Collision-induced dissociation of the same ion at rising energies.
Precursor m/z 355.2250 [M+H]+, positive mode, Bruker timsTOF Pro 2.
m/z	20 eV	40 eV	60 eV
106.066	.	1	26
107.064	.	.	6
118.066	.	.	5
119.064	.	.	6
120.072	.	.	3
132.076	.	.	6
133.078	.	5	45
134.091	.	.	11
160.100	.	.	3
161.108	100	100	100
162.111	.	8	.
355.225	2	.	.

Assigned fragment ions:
161.108 C10H13N2+; 133.078 C8H9N2+; 106.066 C7H8N+
Write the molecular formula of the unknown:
C19H26N6O
SMILES:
NC(=O)c1cnn2c1CC(CNCc1ccc(N3CCCC3)nc1)CC2
